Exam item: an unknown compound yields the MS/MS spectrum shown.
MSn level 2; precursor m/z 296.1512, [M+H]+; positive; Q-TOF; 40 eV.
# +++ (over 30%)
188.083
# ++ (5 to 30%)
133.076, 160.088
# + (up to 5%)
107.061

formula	C16H17N5O
smiles	Cc1ccc(NC(=O)c2c(C)nn3c(C)cc(C)nc23)nc1
